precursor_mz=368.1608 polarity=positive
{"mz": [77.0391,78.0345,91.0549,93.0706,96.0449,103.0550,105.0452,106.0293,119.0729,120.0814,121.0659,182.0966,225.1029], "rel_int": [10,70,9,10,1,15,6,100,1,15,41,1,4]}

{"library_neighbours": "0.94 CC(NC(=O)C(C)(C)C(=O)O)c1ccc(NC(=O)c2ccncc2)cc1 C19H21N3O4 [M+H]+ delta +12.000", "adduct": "[M+H]+", "candidate_formulas": "C20H21N3O4 (+0.9 ppm), C18H26NO5P (-3.6 ppm), C12H26Cl2F3N5 (+4.9 ppm); 75 CHNOPSFCl formulas within 10 ppm", "formula": "C20H21N3O4", "fragments": "225.1029 C14H13N2O+, 120.0814 C8H10N+, 106.0293 C6H4NO+, 105.0452 C6H5N2+, 103.0550 C8H7+, 91.0549 C7H7+, 78.0345 C5H4N+, 77.0391 C6H5+", "diagnostic_ions": "91.0549 = benzyl/tropylium; 77.0391 = phenyl", "smiles": "CC(NC(=O)C1(C(=O)O)CCC1)c1ccc(NC(=O)c2ccncc2)cc1", "instrument": "Bruker timsTOF Pro 2", "collision_energy": "60 eV", "ccs": "179.4"}
